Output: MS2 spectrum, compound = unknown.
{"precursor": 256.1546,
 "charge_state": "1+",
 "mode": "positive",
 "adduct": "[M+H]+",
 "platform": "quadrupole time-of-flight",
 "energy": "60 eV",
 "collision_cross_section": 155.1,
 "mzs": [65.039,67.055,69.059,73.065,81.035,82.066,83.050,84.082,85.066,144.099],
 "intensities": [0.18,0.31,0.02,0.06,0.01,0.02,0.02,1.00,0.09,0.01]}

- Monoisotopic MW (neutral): 255.1471
- For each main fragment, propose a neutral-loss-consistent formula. 85.066 C5H9O+, 84.082 C5H10N+, 73.065 C4H9O+, 67.055 C5H7+, 65.039 C5H5+
- What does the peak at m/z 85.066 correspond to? C5H9O+
- Neutral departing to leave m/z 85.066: C8H13NO3
- What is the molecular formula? C13H21NO4
- How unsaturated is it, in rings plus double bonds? 4
- Output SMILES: COC(=O)C(C)N(C(=O)C1CCOCC1)C1CC1
